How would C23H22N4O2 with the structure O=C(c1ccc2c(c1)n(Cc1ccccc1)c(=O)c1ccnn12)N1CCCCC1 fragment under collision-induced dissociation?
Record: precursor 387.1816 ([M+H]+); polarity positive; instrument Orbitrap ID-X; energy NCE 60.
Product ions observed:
65.0385: 3 (C5H5+) / 69.0697: 30 (C5H9+) / 91.0540: 100 (C7H7+) / 112.0755: 7 (C6H10NO+) / 212.0456: 3 (C11H6N3O2+) / 219.0918: 3 / 248.0818: 18 / 302.0923: 23 (C18H12N3O2+)
